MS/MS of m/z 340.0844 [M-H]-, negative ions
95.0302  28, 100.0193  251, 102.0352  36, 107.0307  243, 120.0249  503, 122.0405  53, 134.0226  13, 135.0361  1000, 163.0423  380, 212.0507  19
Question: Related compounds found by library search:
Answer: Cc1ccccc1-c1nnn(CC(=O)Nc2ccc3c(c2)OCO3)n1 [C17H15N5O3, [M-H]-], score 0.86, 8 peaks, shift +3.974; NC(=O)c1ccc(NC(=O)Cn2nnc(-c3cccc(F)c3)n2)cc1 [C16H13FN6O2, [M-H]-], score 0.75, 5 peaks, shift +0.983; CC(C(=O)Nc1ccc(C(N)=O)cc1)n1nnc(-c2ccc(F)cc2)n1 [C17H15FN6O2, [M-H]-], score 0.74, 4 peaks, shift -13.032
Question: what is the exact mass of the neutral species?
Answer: 341.0924
Question: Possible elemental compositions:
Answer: C15H16FNO7 (+1.7 ppm), C16H12FN5O3 (-2.2 ppm), C15H19NO6S (-4.8 ppm), C16H17F2NO3S (+5.7 ppm); 79 CHNOPSFCl formulas within 10 ppm
Question: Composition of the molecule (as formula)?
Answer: C16H12FN5O3
Question: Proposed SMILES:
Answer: O=C(Cn1nnc(-c2ccc(F)cc2)n1)Nc1ccc2c(c1)OCO2
Question: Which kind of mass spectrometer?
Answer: Bruker timsTOF Pro 2
Question: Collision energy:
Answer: 40 eV
Question: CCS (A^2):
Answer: 184.6
